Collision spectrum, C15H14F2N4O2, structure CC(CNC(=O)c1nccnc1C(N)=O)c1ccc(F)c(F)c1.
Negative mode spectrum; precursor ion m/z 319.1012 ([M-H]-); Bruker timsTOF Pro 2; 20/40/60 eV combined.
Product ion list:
79.0306 26 C4H3N2-
104.0253 21 C5H2N3-
122.0354 48 C5H4N3O-
141.0519 75 C8H7F2-
196.0579 133 C10H8F2NO-
276.0955 999 C14H12F2N3O-
301.0912 24 C15H11F2N4O-
319.1020 53 C15H13F2N4O2-
